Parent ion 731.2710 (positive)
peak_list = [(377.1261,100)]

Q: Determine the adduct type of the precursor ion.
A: [2M+Na]+
Q: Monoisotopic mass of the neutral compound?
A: 354.1391
Q: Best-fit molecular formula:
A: C17H20F2N2O4
Q: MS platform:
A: Bruker timsTOF Pro 2
Q: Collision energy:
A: 40 eV
Q: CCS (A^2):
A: 254.7
